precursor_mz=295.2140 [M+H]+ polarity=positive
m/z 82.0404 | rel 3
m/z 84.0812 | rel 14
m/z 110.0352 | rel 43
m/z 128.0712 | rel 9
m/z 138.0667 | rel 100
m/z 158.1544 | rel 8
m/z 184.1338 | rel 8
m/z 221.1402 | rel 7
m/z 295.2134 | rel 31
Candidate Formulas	C12H27FN4O3 (0.0 ppm), C15H26N4O2 (+3.9 ppm), C12H30N4O2S (-7.6 ppm), C14H30O6 (+8.4 ppm); 11 CHNOPSFCl formulas within 10 ppm
Formula	C15H26N4O2
Fragments	221.1402 C11H17N4O+, 184.1338 C10H18NO2+, 158.1544 C9H20NO+, 138.0667 C6H8N3O+, 128.0712 C6H10NO2+, 110.0352 C4H4N3O+, 84.0812 C5H10N+, 82.0404 C3H4N3+
Groups	urea, piperidine, pyrazole
Name	N-(1-ethyl-1H-pyrazol-4-yl)-4-(2-methylpropoxy)piperidine-1-carboxamide
Smiles	CCn1cc(NC(=O)N2CCC(OCC(C)C)CC2)cn1
Instrument	Bruker timsTOF Pro 2
Collision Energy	stepped 20/40/60 eV
